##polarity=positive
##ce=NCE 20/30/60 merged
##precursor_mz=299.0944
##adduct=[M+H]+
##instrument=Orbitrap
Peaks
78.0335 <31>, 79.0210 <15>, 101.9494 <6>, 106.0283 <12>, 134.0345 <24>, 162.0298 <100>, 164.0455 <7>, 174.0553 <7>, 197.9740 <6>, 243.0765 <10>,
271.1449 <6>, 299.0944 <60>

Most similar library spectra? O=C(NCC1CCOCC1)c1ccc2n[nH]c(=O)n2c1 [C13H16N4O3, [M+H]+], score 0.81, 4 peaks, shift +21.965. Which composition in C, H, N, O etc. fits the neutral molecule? C15H11FN4O2. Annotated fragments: 164.0455 C7H6N3O2+, 162.0298 C7H4N3O2+, 134.0345 C6H4N3O+. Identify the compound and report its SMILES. O=C(c1ccc2n[nH]c(=O)n2c1)N1CCc2cc(F)ccc21.
